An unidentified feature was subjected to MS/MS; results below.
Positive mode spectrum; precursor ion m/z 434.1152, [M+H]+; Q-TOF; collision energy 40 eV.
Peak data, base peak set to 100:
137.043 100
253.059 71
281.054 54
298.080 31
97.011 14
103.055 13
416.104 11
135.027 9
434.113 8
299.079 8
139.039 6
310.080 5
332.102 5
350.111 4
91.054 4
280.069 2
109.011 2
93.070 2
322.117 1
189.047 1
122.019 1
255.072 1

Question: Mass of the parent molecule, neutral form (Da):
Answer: 433.1072
Question: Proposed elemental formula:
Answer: C21H18F3N3O2S
Question: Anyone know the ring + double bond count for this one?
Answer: 13
Question: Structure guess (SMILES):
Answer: Cc1cc(=O)c(C(=O)N2CCCC2c2cccs2)nn1-c1ccccc1C(F)(F)F
Question: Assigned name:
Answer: 6-methyl-3-[2-(thiophen-2-yl)pyrrolidine-1-carbonyl]-1-[2-(trifluoromethyl)phenyl]-1,4-dihydropyridazin-4-one
